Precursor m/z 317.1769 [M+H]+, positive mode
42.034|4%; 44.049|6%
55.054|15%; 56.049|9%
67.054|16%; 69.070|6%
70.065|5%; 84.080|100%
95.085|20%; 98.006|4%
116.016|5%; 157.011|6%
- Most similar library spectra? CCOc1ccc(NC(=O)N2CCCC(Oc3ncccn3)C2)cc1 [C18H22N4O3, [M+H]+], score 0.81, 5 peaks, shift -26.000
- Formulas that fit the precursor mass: C13H26F2O6 (-0.4 ppm), C17H21FN4O (-1.0 ppm), C20H20N4 (+2.6 ppm); 14 CHNOPSFCl formulas within 5 ppm
- Anyone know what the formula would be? C17H21FN4O
- Assign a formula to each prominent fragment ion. 95.085 C7H11+, 84.080 C5H10N+, 67.054 C5H7+, 56.049 C3H6N+, 55.054 C4H7+
- MS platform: Orbitrap ID-X
- Which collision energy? 60% (normalized)
